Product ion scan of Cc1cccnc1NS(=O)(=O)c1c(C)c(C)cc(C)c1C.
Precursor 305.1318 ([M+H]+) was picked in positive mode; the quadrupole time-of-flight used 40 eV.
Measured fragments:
weak [0-5%] | 211.123, 118.078 [C9H10+], 91.042 [C6H5N+], 137.018
medium [5-30%] | 107.061 [C6H7N2+], 80.050 [C5H6N+], 105.070, 119.086 [C9H11+], 81.057, 91.054
strong [30-100%] | 108.069 [C6H8N2+], 133.102 [C10H13+]
CCS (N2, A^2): 169.3
